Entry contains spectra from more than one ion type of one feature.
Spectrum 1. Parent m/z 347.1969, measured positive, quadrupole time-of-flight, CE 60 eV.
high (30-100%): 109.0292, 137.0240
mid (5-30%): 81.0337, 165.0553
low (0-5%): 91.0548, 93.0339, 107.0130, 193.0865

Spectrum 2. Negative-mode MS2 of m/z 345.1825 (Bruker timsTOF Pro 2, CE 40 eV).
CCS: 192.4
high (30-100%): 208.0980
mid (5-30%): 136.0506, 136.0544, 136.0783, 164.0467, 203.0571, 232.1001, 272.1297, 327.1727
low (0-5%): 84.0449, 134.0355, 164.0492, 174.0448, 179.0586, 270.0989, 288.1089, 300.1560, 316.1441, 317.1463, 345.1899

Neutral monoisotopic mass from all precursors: 346.1896 from 347.1969 as [M+H]+, 346.1898 from 345.1825 as [M-H]-.
{"formula": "C19H26N2O4", "fragments": "from the [M+H]+ precursor, 165.0553 C9H9O3+; 81.0337 C5H5O+", "smiles": "CCOc1ccc(C(=O)NC2C3CCC(C3)C2C(N)=O)cc1OCC"}
